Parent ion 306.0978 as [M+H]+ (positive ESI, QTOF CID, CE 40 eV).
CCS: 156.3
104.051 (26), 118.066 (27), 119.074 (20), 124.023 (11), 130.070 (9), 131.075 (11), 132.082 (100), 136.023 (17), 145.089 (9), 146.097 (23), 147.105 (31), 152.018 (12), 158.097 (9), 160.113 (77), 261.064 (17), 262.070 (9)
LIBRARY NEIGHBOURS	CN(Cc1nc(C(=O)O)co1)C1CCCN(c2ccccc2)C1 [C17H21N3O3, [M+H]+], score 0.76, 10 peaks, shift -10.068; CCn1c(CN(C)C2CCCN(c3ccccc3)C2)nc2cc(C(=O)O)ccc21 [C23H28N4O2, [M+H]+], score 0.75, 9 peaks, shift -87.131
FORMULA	C13H17F2NO3S
FRAGMENTS	262.070 C11H14F2NO2S+, 261.064 C11H13F2NO2S+, 145.089 C10H11N+
SMILES	CC1(C)CN(c2ccccc2S(=O)(=O)C(F)F)CCO1
